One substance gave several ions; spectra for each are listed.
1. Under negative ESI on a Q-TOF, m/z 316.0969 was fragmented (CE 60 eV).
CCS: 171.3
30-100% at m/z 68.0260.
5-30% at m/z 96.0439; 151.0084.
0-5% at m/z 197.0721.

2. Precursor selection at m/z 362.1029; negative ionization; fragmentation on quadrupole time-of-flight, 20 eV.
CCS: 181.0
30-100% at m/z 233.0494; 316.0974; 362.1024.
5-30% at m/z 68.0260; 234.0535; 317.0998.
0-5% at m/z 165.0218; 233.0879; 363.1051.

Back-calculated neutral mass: 317.1042 from 316.0969 as [M-H]-, 317.1047 from 362.1029 as [M+HCOO]-.
- Which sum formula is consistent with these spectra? C15H16ClN5O
- Major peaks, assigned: from the [M+HCOO]- precursor, 316.0974 C15H15ClN5O-, 233.0494 C12H10ClN2O-, 68.0260 C2H2N3-
- SMILES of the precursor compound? N#Cc1ccc(N2CCCC(O)(Cn3ccnn3)C2)cc1Cl
